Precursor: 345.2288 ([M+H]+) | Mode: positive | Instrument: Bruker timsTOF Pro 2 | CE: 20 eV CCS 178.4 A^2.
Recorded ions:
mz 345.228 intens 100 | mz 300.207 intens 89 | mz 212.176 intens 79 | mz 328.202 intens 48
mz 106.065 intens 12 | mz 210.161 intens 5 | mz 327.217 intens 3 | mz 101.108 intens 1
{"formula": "C19H28N4O2", "smiles": "C1C(C(=O)N2CCN(C)CC2)CCCN1C(=O)C(N)c1ccccc1"}
